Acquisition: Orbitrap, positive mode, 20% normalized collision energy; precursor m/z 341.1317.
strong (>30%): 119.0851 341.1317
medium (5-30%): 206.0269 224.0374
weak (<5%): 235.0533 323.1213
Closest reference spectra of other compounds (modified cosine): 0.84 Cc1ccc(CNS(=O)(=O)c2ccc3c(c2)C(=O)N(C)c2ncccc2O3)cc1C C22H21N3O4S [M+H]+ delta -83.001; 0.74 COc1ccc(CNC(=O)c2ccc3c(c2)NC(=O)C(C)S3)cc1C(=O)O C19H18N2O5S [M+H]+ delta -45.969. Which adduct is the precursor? [M+H]+. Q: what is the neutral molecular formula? C19H20N2O2S. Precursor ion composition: C19H21N2O2S+. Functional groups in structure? amide; benzene ring; pyridine; thiophene. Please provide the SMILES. Cc1ccc(C)c(CNC(=O)c2c(C)sc3ccn(C)c(=O)c23)c1. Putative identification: N-[(2,5-DIMETHYLPHENYL)METHYL]-2,5-DIMETHYL-4-OXO-4H,5H-THIENO[3,2-C]PYRIDINE-3-CARBOXAMIDE.
